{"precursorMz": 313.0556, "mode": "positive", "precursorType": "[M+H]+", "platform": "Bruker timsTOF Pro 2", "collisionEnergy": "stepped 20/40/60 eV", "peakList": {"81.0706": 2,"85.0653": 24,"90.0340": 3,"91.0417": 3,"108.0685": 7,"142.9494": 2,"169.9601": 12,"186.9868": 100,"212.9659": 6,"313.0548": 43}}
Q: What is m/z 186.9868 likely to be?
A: C6H8BrN2+
Q: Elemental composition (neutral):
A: C13H17BrN2O2
Q: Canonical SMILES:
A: C1CCCC(CC(=O)Nc2cc(C)c(Br)cn2)O1
